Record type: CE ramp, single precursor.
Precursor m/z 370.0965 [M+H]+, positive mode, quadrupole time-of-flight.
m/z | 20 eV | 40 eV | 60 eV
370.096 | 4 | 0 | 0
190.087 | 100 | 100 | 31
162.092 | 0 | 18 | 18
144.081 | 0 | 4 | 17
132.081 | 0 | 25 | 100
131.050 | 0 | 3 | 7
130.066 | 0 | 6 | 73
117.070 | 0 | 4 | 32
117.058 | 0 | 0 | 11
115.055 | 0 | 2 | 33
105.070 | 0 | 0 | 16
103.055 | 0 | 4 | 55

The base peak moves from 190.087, C11H12NO2+, at the lowest energy to 132.081, C9H10N+, at the highest.
Which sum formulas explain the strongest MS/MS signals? 190.087 C11H12NO2+, 162.092 C10H12NO+, 144.081 C10H10N+, 132.081 C9H10N+, 130.066 C9H8N+, 117.070 C9H9+, 117.058 C8H7N+, 115.055 C9H7+. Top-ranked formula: C19H16ClN3O3. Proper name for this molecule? 2-{[3-(3-chlorophenyl)-1,2,4-oxadiazol-5-yl]methyl}-1,2,3,4-tetrahydroisoquinoline-4-carboxylic acid. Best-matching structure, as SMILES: O=C(O)C1CN(Cc2nc(-c3cccc(Cl)c3)no2)Cc2ccccc21.
